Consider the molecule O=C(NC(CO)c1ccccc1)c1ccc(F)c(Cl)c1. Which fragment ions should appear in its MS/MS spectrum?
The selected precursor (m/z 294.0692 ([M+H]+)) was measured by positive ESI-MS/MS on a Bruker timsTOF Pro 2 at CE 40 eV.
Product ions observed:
strong (>30%): 103.0550 156.9868 [C7H3ClFO+]
medium (5-30%): 77.0396 79.0554 121.0656 128.9909 [C6H3ClF+] 174.0127 [C7H6ClFNO+]
weak (<5%): 91.0557 93.0707
